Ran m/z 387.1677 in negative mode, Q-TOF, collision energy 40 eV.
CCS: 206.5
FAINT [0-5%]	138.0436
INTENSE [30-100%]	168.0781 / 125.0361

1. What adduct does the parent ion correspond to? [M-H]-
2. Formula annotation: C19H24N4O5
3. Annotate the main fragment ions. 168.0781 C7H10N3O2-; 138.0436 C6H6N2O2-; 125.0361 C5H5N2O2-
4. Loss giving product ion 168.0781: C12H13NO3
5. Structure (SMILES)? CN1C(=O)NC2(CCN(C(=O)NCC(C)(C)c3ccc4c(c3)OCO4)C2)C1=O
